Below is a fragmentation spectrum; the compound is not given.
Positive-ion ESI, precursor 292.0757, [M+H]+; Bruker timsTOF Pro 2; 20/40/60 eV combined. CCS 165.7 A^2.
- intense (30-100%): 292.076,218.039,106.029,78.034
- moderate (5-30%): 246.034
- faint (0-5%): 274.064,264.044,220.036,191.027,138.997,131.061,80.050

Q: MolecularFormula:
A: C13H13N3O3S
Q: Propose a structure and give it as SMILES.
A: CCOC(=O)Cc1csc(NC(=O)c2ccccn2)n1
